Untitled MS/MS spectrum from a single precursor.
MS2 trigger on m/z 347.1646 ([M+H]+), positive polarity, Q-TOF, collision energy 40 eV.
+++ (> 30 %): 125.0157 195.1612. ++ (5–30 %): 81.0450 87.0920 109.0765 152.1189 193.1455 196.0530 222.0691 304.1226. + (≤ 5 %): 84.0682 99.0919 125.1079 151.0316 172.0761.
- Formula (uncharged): C18H23ClN4O
- Assigned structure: O=C(Cc1ccccc1Cl)N1CCN(CCCc2cn[nH]c2)CC1
